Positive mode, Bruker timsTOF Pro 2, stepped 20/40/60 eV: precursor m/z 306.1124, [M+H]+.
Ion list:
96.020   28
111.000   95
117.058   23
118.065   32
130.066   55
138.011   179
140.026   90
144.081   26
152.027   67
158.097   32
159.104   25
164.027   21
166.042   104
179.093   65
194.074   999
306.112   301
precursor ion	C14H17ClN5O+
formula	C14H16ClN5O
smiles	C1CCN(c2ccccc2Cl)CC1NC(=O)c1c[nH]nn1
name	N-[1-(2-chlorophenyl)piperidin-3-yl]-1H-1,2,3-triazole-4-carboxamide
